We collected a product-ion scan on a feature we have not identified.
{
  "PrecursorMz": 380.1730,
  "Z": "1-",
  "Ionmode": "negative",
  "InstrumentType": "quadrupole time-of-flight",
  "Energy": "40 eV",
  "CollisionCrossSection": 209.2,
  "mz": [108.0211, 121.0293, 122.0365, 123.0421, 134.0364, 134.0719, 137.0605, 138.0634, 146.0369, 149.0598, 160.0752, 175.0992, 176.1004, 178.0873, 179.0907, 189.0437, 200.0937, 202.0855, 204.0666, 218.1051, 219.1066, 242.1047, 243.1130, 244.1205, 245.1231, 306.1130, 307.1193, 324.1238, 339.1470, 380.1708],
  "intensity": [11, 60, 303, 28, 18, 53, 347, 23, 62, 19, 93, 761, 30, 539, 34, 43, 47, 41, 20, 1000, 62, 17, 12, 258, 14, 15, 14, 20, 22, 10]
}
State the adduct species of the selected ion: [M-H]-
Theoretical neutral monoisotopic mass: 381.1801
What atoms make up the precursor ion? C20H22N5O3-
Note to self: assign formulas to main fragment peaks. 244.1205 C12H14N5O-; 218.1051 C10H12N5O-; 178.0873 C10H12NO2-; 175.0992 C9H11N4-; 160.0752 C10H10NO-; 146.0369 C7H4N3O-; 137.0605 C8H9O2-; 122.0365 C5H4N3O-
Label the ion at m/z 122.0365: C5H4N3O-
Based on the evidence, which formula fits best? C20H23N5O3
Determine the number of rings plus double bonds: 12
SMILES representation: COc1ccc2c(c1)OCC(NC(=O)c1cc(-c3c(C)nn(C)c3C)n[nH]1)C2
